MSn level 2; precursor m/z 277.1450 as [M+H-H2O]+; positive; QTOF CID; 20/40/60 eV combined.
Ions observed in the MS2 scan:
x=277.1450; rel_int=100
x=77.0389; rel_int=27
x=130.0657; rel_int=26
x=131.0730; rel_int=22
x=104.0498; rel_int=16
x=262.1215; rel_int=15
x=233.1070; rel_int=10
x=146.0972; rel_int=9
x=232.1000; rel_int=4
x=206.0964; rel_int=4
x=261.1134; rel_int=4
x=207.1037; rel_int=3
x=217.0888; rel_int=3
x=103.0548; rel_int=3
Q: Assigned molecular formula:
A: C17H18N4O
Q: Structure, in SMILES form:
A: n1(-c2ccccc2)cc(C(C)Nc2cccc(CO)c2)nn1
